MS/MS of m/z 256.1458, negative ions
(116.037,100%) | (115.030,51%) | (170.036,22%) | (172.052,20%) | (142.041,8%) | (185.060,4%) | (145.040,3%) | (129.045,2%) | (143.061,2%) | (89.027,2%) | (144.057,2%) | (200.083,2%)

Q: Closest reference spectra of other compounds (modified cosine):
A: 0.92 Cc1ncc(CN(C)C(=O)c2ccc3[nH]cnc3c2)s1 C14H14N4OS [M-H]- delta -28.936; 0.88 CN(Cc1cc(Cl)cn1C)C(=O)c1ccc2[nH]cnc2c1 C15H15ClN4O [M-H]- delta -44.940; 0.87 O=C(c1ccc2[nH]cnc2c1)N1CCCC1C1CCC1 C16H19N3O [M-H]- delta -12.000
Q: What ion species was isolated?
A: [M-H]-
Q: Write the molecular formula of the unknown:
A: C15H19N3O
Q: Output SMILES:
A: CC(N(C)C(=O)c1ccc2[nH]cnc2c1)C1(C)CC1
Q: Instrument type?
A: Bruker timsTOF Pro 2
Q: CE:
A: 60 eV
Q: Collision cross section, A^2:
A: 176.4
